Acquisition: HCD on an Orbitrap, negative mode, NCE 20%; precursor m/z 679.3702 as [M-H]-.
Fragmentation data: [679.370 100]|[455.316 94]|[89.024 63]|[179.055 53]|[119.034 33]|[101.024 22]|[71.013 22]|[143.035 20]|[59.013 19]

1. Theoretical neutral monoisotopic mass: 680.3772
2. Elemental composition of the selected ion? C36H55O12-
3. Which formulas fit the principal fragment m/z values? 455.316 C29H43O4-, 179.055 C6H11O6-, 119.034 C4H7O4-, 101.024 C4H5O3-, 89.024 C3H5O3-
4. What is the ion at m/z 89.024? C3H5O3-
5. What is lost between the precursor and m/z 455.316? C7H12O8
6. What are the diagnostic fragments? 59.013 = acetate or sugar cross-ring ion
7. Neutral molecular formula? C36H56O12
8. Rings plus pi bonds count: 9
9. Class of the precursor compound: Prenol lipids
10. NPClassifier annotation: Terpenoids; Triterpenoids; Oleanane triterpenoids
11. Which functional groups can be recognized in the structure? carboxylic acid, alcohol, glycoside
12. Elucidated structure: CC1(C)CCC2(C(=O)O)CCC3(CO)C(=CCC4C5(C)CC(O)C(OC6OC(CO)C(O)C(O)C6O)C(C)(C(=O)O)C5CCC43C)C2C1
13. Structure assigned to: Tenuifolin
